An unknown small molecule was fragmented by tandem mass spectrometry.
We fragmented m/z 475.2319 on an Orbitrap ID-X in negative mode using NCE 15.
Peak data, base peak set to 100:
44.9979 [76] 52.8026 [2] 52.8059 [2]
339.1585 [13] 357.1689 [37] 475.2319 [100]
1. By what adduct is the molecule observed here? [M+HCOO]-
2. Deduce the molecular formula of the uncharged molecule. C25H34O6
3. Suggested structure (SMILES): CCCC1OC2CC3C4CCC5=CC(=O)C=CC5(C)C4C(O)CC3(C)C2(C(=O)CO)O1
4. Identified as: budesonide
